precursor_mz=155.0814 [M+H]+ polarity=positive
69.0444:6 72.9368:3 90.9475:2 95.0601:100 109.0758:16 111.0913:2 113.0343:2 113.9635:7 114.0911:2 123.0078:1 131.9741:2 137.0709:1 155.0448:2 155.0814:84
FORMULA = C7H10N2O2
FRAGMENTS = 109.0758 C6H9N2+; 95.0601 C5H7N2+; 69.0444 C3H5N2+
NEUTRAL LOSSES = CH2O2 (formic acid (or H2O + CO)) to 109.0758; C2H4O2 (acetic acid) to 95.0601
SMILES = Cn1cc(CCC(=O)O)cn1
INSTRUMENT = Orbitrap ID-X
COLLISION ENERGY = NCE 20
